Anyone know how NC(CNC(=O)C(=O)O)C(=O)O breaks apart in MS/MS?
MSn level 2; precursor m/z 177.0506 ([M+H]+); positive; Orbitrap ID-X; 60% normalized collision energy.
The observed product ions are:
strong (>30%): 42.0337 [C2H4N+] 59.0601 [C2H7N2+] 70.0284 [C3H4NO+] 76.9979 88.0389 [C3H6NO2+]
medium (5-30%): 57.0445 [C2H5N2+]
